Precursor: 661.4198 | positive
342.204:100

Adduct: [2M+Na]+
Formula: C19H29NO3
Instrument: Bruker timsTOF Pro 2
Collision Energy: 60 eV
Ccs: 247.6
